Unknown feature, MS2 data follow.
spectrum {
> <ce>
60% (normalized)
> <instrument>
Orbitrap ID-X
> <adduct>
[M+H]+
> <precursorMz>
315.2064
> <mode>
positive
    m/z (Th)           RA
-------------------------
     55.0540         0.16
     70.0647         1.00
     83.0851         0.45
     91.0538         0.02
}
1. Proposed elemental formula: C19H26N2O2
2. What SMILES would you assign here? O=C(NCc1ccccc1)C1CCCN1C(=O)C1CCCCC1
